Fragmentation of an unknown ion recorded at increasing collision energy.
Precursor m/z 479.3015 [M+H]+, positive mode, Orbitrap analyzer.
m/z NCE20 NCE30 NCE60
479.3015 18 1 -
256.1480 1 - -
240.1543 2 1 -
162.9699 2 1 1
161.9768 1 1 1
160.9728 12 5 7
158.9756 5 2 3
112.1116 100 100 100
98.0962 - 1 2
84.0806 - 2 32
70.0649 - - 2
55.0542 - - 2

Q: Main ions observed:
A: 112.1116 C7H14N+, 84.0806 C5H10N+
Q: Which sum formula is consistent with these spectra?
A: C28H38N4O3
Q: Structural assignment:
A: COc1cc2c(NC3CCN(C)CC3)cc(-c3ccc(C)o3)nc2cc1OCCCN1CCCC1
